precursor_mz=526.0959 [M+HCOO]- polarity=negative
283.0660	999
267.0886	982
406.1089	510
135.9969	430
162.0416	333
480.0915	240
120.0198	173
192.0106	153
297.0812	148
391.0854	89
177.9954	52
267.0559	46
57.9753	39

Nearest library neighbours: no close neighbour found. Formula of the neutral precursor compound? C23H20ClN5O3S. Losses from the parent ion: CH2O2 (formic acid from the adduct) to 480.0915. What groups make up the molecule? amide; methoxy; thioether; benzene ring; pyrimidine; aryl chloride. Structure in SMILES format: COc1ccc(NC(=O)CSc2nc3nccnc3c(=O)n2Cc2ccc(C)cc2)cc1Cl. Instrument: Orbitrap ID-X. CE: stepped or merged NCE 15/20/60.
